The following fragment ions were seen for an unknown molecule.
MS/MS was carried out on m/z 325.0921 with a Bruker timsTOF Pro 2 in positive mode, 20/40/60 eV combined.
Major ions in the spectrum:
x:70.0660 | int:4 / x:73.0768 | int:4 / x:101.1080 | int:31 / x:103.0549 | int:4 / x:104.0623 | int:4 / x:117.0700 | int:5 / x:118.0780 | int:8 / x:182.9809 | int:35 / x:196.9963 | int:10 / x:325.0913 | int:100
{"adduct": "[M+H]+", "formula": "C15H21BrN2O", "smiles": "Cc1cc(CCC(=O)N(C)C2CCNC2)ccc1Br"}
